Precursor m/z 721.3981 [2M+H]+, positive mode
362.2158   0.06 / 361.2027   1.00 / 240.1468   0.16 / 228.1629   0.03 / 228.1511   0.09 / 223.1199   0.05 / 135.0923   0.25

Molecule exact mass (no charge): 360.1950. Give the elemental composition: C22H24N4O. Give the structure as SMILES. O=C(Nc1ccccc1)C(NCc1cc2n(n1)CCCC2)c1ccccc1. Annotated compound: N,2-diphenyl-2-[({4H,5H,6H,7H-pyrazolo[1,5-a]pyridin-2-yl}methyl)amino]acetamide. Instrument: Bruker timsTOF Pro 2. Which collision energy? 40 eV. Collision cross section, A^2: 269.7.
